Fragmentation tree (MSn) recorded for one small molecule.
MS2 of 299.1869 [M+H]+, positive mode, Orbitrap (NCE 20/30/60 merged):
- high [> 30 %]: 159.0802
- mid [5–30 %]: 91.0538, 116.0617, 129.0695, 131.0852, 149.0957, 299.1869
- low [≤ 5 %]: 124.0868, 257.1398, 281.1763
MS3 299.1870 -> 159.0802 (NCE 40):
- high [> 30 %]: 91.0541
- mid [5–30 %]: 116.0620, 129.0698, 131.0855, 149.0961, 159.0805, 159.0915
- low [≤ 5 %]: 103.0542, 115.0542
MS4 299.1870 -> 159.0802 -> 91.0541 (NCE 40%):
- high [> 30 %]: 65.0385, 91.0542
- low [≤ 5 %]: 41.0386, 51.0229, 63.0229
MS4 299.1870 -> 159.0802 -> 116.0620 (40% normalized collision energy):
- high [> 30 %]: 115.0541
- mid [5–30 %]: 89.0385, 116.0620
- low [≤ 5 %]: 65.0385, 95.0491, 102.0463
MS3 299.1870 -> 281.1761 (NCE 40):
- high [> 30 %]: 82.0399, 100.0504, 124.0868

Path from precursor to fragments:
C17H23N4O+ -(C6H12N4)-> C11H11O+ -(C4H4O)-> C7H7+
C17H23N4O+ -(C6H12N4)-> C11H11O+ -(C2H3O)-> C9H8+
C17H23N4O+ -(H2O)-> C17H21N4+
formula: C17H22N4O
smiles: CC(C)n1cnnc1CNC(=O)c1ccc2c(c1)CCCC2
